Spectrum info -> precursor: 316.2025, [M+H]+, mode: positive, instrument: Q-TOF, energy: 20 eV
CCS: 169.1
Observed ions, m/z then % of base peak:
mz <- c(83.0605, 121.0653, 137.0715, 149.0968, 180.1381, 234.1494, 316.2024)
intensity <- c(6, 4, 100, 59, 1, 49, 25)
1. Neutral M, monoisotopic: 315.1947
2. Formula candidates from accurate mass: C18H25N3O2 (+1.7 ppm), C11H22FN9O (+6.6 ppm), C16H24F3N3 (+9.5 ppm); 18 CHNOPSFCl formulas within 10 ppm
3. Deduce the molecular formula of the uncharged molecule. C18H25N3O2
4. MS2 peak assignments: 234.1494 C14H20NO2+; 149.0968 C10H13O+; 137.0715 C7H9N2O+; 121.0653 C8H9O+; 83.0605 C4H7N2+
5. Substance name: N-[1-(4-methoxyphenyl)propan-2-yl]-N-methyl-3-(4-methyl-1H-pyrazol-1-yl)propanamide
6. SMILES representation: C(Cn1cc(C)cn1)C(=O)N(C)C(C)Cc1ccc(OC)cc1
